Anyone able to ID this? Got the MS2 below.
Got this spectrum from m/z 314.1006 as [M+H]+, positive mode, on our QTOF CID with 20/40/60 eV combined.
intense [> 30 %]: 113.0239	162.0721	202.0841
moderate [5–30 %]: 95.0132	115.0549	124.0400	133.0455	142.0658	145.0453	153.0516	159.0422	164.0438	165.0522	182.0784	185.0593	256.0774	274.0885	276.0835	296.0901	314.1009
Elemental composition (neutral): C15H14F3NO3
Translate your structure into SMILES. C(=O)(NC1CC1c1ccccc1C(F)(F)F)C1(C(=O)O)CC1
